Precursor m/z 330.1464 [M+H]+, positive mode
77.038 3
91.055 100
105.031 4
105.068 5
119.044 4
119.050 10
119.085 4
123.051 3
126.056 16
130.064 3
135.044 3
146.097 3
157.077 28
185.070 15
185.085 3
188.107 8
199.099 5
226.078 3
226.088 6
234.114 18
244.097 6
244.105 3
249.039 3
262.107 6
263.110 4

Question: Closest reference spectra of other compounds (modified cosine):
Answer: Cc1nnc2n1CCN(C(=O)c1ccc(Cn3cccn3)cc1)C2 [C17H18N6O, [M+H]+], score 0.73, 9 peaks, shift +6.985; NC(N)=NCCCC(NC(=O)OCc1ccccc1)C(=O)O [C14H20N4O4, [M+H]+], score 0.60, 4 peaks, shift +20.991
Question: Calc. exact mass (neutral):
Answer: 329.1376
Question: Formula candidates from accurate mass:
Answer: C15H16FN7O (-2.8 ppm), C17H19F4NO (-3.5 ppm), C13H25ClFNO5 (-4.3 ppm), C17H19N3O4 (+4.8 ppm), C13H23F3NO3P (+7.2 ppm); 45 CHNOPSFCl formulas within 10 ppm
Question: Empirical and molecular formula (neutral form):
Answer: C17H19N3O4
Question: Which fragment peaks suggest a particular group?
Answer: 91.055 = benzyl/tropylium, 77.038 = phenyl
Question: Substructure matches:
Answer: carboxylic acid; amide; alcohol; benzene ring; piperidine; pyrazole
Question: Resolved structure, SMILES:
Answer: O=C(c1ccc(Cn2cccn2)cc1)N1CCC(O)(C(=O)O)CC1
Question: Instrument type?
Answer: Bruker timsTOF Pro 2
Question: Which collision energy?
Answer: 40 eV
